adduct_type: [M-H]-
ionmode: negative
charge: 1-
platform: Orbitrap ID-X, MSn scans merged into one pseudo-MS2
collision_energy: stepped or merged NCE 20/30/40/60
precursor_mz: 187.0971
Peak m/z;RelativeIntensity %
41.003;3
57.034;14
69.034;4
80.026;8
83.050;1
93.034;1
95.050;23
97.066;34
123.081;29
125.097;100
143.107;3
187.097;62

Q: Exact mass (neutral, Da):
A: 188.1049
Q: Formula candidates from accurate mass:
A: C9H16O4 (-2.6 ppm), C10H17FS (+4.7 ppm)
Q: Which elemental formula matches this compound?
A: C9H16O4
Q: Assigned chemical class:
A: Lipids and lipid-like molecules > Fatty Acyls > Fatty acids and conjugates
Q: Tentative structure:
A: C(CCCC(=O)O)CCCC(=O)O
Q: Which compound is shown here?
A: azelaic acid
